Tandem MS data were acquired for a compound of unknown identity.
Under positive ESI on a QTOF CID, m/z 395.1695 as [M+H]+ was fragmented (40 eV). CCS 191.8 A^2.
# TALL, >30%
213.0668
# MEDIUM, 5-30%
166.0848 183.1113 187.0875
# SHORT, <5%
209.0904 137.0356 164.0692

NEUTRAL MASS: 394.1617
PRECURSOR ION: C19H22F3N4O2+
FRAGMENTS: 213.0668 C12H9N2O2+, 183.1113 C7H14F3N2+, 166.0848 C7H11F3N+
FORMULA: C19H21F3N4O2
RDBE: 10
GROUPS: tertiary amine; urea; benzene ring; pyridine; pyrrolidine; trifluoromethyl
SMILES: O=C(NCC1CCN(CC(F)(F)F)C1)Nc1ccnc(Oc2ccccc2)c1
